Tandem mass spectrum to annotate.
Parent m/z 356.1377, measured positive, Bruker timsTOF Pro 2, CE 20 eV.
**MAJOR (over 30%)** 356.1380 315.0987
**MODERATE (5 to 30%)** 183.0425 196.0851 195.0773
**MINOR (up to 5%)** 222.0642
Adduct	[M+Na]+
Formula	C20H19N3O2
Smiles	c1(NC(=O)c2ccccc2OCC=C)nn(-c2ccccc2)cc1C
